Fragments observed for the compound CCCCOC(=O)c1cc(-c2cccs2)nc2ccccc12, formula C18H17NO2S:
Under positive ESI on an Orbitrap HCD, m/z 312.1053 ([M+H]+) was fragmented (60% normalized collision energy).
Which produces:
m=110.9895 h=11
m=128.0491 h=16
m=146.0594 h=10
m=212.0524 h=16
m=228.0475 h=20
m=256.0427 h=100
